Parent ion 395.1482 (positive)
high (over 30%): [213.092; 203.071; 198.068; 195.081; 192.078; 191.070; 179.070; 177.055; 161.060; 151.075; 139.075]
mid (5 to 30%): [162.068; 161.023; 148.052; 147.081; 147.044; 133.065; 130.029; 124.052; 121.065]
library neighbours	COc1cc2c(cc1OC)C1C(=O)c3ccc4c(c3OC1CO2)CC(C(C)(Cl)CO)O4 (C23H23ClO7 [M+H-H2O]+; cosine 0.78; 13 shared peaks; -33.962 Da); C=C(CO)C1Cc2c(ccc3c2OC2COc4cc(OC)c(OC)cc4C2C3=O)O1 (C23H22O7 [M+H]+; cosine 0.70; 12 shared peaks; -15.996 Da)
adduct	[M+H]+
candidate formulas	C15H23F5O6 (-1.4 ppm), C18H22F4O5 (+1.5 ppm), C23H22O6 (-1.8 ppm), C15H27Cl2F3N2O2 (+1.9 ppm), C13H26ClF3N4O2S (-2.0 ppm); 77 CHNOPSFCl formulas within 5 ppm
formula	C23H22O6
fragments	213.092 C14H13O2+, 203.071 C12H11O3+, 198.068 C13H10O2+, 195.081 C14H11O+, 192.078 C11H12O3+, 191.070 C11H11O3+, 177.055 C10H9O3+, 151.075 C9H11O2+
smiles	COc1cc2c(cc1OC)C1C(=O)c3ccc4c(c3OC1CO2)C=CC(C)(C)O4
name	Deguelin
instrument	Orbitrap ID-X
collision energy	NCE 60%
